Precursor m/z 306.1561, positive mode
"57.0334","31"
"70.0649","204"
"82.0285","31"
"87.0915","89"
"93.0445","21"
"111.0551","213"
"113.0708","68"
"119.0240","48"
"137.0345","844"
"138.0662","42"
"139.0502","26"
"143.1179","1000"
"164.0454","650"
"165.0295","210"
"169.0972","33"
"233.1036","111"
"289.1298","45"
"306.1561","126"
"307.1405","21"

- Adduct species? [M+H]+
- Based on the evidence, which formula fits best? C14H19N5O3
- Annotated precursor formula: C14H20N5O3+
- Characteristic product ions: 70.0649 = pyrrolinium (proline/pyrrolidine immonium)
- What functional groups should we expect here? amide, urea, pyridine, pyrrolidine
- Canonical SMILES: O=C(Nc1ccc(C(N)=O)nc1)NC1CCN(C(=O)CC)C1
- What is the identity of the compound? 5-{[(1-propanoylpyrrolidin-3-yl)carbamoyl]amino}pyridine-2-carboxamide
- MS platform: Orbitrap ID-X
- Which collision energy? stepped or merged NCE 15/20/60
